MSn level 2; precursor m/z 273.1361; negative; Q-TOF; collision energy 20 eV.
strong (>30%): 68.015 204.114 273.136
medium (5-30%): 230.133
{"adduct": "[M-H]-", "neutral_mass": "274.1430", "formula": "C14H18N4O2", "fragments": "204.114 C11H14N3O-; 68.015 C3H2NO-", "smiles": "O=C(Nc1cc(CC2CCCCC2)n[nH]1)c1ccon1", "name": "N-[3-(cyclohexylmethyl)-1H-pyrazol-5-yl]-1,2-oxazole-3-carboxamide"}
